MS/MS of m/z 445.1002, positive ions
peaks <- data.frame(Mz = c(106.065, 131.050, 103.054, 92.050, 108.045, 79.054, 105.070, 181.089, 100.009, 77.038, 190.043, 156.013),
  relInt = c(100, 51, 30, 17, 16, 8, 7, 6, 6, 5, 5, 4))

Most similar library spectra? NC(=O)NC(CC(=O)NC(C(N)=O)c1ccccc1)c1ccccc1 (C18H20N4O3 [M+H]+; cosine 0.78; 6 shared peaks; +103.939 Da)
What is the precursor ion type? [M+H]+
Formulas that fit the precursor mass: C20H20N4O4S2 (+0.7 ppm), C14H26Cl2N6O2S2 (-1.5 ppm), C14H28ClF2O7PS (-4.7 ppm), C12H27F2N2O7PS2 (-8.1 ppm); 348 CHNOPSFCl formulas within 10 ppm
Formula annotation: C20H20N4O4S2
Ion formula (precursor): C20H21N4O4S2+
Which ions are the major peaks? 131.050 C9H7O+, 106.065 C7H8N+, 103.054 C8H7+
Does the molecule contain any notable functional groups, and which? amide, sulfonamide, benzene ring, thiazole
Structure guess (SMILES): CC(=O)NC(CC(=O)Nc1ccc(S(=O)(=O)Nc2nccs2)cc1)c1ccccc1
MS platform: Bruker timsTOF Pro 2
CE: 60 eV
CCS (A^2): 207.4
